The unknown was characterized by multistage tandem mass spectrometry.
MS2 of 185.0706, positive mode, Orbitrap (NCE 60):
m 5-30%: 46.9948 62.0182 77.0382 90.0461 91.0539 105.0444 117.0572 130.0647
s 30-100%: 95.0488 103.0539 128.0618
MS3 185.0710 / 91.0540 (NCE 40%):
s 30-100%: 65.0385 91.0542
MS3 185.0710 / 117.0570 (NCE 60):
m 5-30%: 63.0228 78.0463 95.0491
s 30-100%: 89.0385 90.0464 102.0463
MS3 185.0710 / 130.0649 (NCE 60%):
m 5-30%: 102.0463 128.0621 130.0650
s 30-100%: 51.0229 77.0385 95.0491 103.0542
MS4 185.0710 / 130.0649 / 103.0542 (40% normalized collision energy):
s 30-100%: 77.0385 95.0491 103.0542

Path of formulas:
C11H9N2O+, minus C4H2N2O gives C7H7+
C11H9N2O+, minus C2HNO gives C9H8N+, minus CHN gives C8H7+
1. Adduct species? [M+H-H2O]+
2. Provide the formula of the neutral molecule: C11H10N2O2
3. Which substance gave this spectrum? 3-(2-methylphenyl)-1H-pyrazole-5-carboxylic acid
4. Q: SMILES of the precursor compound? OC(=O)c1cc(-c2ccccc2C)n[nH]1
